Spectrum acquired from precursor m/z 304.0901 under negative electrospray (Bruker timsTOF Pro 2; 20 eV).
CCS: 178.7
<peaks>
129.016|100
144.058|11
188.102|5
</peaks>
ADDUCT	[M-H]-
FORMULA	C15H13F2N3O2
NAME	6-{[3-(3,4-difluorophenoxy)-2-hydroxypropyl]amino}pyridine-3-carbonitrile
SMILES	OC(CNc1ccc(C#N)cn1)COc1ccc(F)c(F)c1
